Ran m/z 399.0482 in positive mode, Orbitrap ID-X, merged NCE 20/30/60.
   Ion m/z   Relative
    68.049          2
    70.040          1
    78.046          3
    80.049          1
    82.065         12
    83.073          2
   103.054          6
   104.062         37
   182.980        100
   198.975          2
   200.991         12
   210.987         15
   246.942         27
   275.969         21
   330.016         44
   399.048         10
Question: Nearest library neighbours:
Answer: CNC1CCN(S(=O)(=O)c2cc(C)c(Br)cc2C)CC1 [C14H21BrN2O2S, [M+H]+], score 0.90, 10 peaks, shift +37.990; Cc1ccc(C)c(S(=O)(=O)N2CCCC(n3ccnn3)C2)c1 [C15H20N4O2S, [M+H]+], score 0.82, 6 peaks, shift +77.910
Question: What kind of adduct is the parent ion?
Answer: [M+H]+
Question: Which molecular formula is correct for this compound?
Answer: C15H19BrN4O2S
Question: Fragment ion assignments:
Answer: 330.016 C13H17BrNO2S+, 275.969 C9H11BrNO2S+, 246.942 C8H8BrO2S+, 182.980 C8H8Br+, 104.062 C8H8+
Question: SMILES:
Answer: Cc1cc(Br)cc(C)c1S(=O)(=O)N1CCCC(n2cncn2)C1
